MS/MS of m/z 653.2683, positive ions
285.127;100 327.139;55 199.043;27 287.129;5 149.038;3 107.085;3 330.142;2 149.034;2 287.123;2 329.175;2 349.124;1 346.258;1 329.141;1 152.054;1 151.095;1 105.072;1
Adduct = [2M+H]+
Formula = C15H22N2O4S
Fragments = 199.043 C9H11O3S+, 149.038 C4H9N2O2S+
Groups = amide; methoxy; sulfonamide; benzene ring; piperazine
Smiles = c1(C)cc(OC)c(S(=O)(=O)N2CCN(C(C)=O)CC2)cc1C
Instrument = Bruker timsTOF Pro 2
Collision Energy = 40 eV
Ccs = 251.5
